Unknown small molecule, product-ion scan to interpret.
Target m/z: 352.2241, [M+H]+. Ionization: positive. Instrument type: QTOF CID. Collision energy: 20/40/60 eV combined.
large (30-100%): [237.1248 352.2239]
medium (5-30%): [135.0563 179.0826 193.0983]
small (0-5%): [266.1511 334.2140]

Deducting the [M+H]+ adduct from the precursor gives 352.2241 - 1.0073 = 351.2168 Da.
Considering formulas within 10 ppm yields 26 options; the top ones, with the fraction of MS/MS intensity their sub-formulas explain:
C16H34NO5P -1.8 ppm, 100%
C17H34ClNO4 -2.3 ppm, 100%
C18H29N3O4 +2.9 ppm, 100%
Tied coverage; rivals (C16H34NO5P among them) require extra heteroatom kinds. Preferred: C18H29N3O4, +2.9 ppm, RDBE 6.
Taking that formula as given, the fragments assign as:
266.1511 C13H20N3O3+, loss of C5H10O
237.1248 C12H17N2O3+, loss of C6H13NO
193.0983 C10H13N2O2+, loss of C8H17NO2
179.0826 C9H11N2O2+, loss of C9H19NO2
135.0563 C7H7N2O+, loss of C11H23NO3
Substructure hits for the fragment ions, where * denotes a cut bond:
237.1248 *C(=O)c1nn(CCOC)c2c1CC(C)OC2C
179.0826 *C(=O)c1nn(*)c2c1CC(C)OC2C
Compound: CC(C)(O)C1CN(C(=O)c2nn(CCOC)c3c2CC(C)OC3C)C1; Formula: C18H29N3O4
